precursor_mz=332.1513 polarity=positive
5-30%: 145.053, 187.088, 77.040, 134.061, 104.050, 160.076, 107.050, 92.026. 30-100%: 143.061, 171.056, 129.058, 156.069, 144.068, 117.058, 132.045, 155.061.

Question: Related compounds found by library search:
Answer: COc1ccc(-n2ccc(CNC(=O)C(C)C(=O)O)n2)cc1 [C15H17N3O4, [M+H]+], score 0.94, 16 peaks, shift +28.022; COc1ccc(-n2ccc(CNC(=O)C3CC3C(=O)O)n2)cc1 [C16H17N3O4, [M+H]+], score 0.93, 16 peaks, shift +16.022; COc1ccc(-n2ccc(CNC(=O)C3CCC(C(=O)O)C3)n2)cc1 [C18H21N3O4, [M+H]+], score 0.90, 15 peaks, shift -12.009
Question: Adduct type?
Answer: [M+H]+
Question: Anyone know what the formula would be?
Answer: C19H17N5O
Question: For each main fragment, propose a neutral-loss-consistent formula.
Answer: 171.056 C10H7N2O+, 156.069 C10H8N2+, 143.061 C9H7N2+
Question: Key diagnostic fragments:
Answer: 77.040 = phenyl
Question: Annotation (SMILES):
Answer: c1ccc2nc(NCc3ccn(-c4ccc(OC)cc4)n3)cnc2c1
Question: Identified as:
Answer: N-{[1-(4-methoxyphenyl)-1H-pyrazol-3-yl]methyl}quinoxalin-2-amine
Question: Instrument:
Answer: Bruker timsTOF Pro 2
Question: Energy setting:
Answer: 60 eV
Question: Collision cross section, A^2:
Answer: 177.1
